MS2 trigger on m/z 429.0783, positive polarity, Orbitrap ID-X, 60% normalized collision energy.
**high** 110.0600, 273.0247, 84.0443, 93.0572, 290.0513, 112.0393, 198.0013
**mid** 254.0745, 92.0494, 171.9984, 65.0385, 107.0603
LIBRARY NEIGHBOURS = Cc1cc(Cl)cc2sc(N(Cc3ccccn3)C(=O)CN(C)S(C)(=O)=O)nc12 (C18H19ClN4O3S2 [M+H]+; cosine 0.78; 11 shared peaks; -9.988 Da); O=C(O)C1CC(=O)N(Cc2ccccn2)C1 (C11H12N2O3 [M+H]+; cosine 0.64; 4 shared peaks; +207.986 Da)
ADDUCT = [M+H]+
NEUTRAL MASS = 428.0710
CANDIDATE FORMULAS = C20H17ClN4O3S (+0.1 ppm), C10H15ClF2N10O3S (+1.0 ppm), C10H14F6N6O4S (+2.1 ppm), C17H23ClF2O4S2 (+3.7 ppm); 164 CHNOPSFCl formulas within 5 ppm
FORMULA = C20H17ClN4O3S
FRAGMENTS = 290.0513 C14H13ClN3S+; 273.0247 C14H10ClN2S+; 254.0745 C14H12N3S+; 112.0393 C5H6NO2+; 107.0603 C6H7N2+; 93.0572 C6H7N+; 92.0494 C6H6N+; 84.0443 C4H6NO+
SMILES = Cc1c(Cl)ccc2sc(N(Cc3ccccn3)C(=O)CN3C(=O)CCC3=O)nc12
